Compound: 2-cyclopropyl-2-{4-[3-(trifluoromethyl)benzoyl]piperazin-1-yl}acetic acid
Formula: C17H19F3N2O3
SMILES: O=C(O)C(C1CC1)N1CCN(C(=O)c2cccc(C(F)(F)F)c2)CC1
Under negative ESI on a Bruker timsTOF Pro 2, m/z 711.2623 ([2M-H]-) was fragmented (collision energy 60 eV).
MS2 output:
strong (>30%): 355.128
medium (5-30%): 257.093
weak (<5%): 214.051
CCS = 260.1
